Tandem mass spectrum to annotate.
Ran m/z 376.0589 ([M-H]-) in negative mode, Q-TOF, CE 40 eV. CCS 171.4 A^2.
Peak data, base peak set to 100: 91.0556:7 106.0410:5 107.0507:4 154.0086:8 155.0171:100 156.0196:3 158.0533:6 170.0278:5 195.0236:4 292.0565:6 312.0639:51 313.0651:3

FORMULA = C14H14F3N3O4S
SMILES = Cc1cc(S(=O)(=O)Nc2cc(C)n(CC(F)(F)F)n2)ccc1C(=O)O
